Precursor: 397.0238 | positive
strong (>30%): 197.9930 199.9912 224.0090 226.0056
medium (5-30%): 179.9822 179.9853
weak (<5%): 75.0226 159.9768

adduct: [M+H]+
formula: C14H12ClF3N2O4S
groups: sulfonamide, benzene ring, pyridine, trifluoromethyl, aryl chloride
smiles: NS(=O)(=O)c1ccc(OCCn2cc(C(F)(F)F)cc(Cl)c2=O)cc1
name: 4-{2-[3-chloro-2-oxo-5-(trifluoromethyl)-1,2-dihydropyridin-1-yl]ethoxy}benzene-1-sulfonamide
instrument: Bruker timsTOF Pro 2
collision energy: 60 eV
ccs: 172.8
